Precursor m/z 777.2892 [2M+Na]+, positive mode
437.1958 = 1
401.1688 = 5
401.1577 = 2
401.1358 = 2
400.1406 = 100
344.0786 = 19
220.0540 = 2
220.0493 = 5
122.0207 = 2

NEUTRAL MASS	377.1506
FORMULA	C19H24ClN3O3
FRAGMENTS	220.0493 C10H12ClNNaO+
SMILES	CC(C)(C)c1noc(CCC(=O)NC2CCCOc3c(Cl)cccc32)n1
INSTRUMENT	Bruker timsTOF Pro 2
COLLISION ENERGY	60 eV
CCS	262.2
